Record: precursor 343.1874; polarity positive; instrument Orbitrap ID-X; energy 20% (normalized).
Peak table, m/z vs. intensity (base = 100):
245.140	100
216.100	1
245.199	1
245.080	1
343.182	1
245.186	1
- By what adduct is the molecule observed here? [M+H]+
- Candidate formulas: C17H22N6O2 (-0.9 ppm), C16H32ClFO2S (+1.7 ppm), C19H31ClOS (+5.0 ppm); 23 CHNOPSFCl formulas within 5 ppm
- Candidate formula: C17H22N6O2
- Precursor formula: C17H23N6O2+
- Propose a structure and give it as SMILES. C(C)(c1nc(CC)no1)N1CCN(c2cccc3[nH]c(=O)[nH]c23)CC1
